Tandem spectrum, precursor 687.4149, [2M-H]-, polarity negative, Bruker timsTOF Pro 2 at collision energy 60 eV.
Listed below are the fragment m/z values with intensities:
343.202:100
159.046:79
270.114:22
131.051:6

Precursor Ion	C40H55N4O6-
Fragments	343.202 C20H27N2O3-, 270.114 C16H16NO3-, 159.046 C10H7O2-
Formula	C20H28N2O3
Rdbe	8
Groups	amide, phenol, benzene ring, piperidine
Smiles	CC(C)N(C)C(=O)C1CCN(C(=O)C2CCc3cccc(O)c32)CC1
Name	1-(7-hydroxy-2,3-dihydro-1H-indene-1-carbonyl)-N-methyl-N-(propan-2-yl)piperidine-4-carboxamide
